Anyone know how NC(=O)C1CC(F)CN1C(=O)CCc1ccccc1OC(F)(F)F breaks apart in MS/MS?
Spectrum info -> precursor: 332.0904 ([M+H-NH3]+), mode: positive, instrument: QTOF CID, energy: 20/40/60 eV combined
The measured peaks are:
68.050 -> I=63
83.030 -> I=71
88.057 -> I=999
103.056 -> I=127
103.065 -> I=72
170.051 -> I=115
175.038 -> I=132
189.054 -> I=244
